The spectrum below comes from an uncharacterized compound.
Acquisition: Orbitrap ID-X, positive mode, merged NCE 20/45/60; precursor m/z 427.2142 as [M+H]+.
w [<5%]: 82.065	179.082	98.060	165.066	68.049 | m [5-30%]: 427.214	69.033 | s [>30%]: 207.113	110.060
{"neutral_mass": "426.2067", "precursor_ion": "C23H28FN4O3+", "fragments": "207.113 C11H15N2O2+; 82.065 C5H8N+; 69.033 C4H5O+", "formula": "C23H27FN4O3", "rdbe": "12", "smiles": "Cc1nc2n(c(=O)c1CCN1CCC(c3noc4cc(F)ccc34)CC1)CCCC2O", "name": "Paliperidone"}
